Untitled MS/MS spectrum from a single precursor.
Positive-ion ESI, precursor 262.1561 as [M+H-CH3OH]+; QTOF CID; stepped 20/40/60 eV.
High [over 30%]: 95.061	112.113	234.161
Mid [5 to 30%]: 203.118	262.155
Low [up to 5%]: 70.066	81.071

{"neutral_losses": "CO (carbon monoxide) to 234.161", "formula": "C15H23N3O3", "smiles": "COC(=O)C1(N(C)C(=O)Cc2cc(C)[nH]n2)CCCCC1"}
